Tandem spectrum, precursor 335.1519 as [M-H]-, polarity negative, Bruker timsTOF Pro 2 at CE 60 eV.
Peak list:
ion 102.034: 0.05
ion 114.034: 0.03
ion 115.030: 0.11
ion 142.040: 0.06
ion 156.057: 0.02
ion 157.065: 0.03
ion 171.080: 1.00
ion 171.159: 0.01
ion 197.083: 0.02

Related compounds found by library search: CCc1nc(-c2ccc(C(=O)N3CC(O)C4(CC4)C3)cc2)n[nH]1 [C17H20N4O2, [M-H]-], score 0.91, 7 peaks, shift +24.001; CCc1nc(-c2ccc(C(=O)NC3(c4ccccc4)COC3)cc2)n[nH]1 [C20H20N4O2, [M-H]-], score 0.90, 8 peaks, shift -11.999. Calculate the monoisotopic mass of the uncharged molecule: 336.1586. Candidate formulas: C19H20N4O2 (+1.6 ppm), C15H28O6S (-4.4 ppm), C12H17FN10O (+6.2 ppm), C16H30ClO3P (-8.7 ppm); 44 CHNOPSFCl formulas within 10 ppm. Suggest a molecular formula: C19H20N4O2. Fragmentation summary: 142.040 C8H4N3-; 102.034 C7H4N-. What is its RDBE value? 12. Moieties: amide; alcohol; benzene ring. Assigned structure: CCc1nc(-c2ccc(C(=O)NC(CO)c3ccccc3)cc2)n[nH]1. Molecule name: 4-(5-ethyl-1H-1,2,4-triazol-3-yl)-N-(2-hydroxy-1-phenylethyl)benzamide.
